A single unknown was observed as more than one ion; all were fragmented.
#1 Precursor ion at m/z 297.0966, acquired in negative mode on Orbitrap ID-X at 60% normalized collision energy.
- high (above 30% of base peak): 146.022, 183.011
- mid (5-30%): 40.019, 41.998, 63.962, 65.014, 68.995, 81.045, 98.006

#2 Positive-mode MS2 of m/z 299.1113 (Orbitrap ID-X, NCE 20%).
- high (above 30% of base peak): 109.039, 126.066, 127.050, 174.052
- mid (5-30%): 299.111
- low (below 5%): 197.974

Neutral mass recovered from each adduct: 298.1039 from 297.0966 as [M-H]-; 298.1040 from 299.1113 as [M+H]+.
Q: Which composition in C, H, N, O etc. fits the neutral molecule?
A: C13H13F3N4O
Q: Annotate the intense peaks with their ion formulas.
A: from the [M+H]+ precursor, 174.052 C8H7F3N+, 126.066 C5H8N3O+, 109.039 C5H5N2O+
Q: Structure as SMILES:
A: Cc1cc(C(=O)NC(C)c2ccc(C(F)(F)F)nc2)n[nH]1
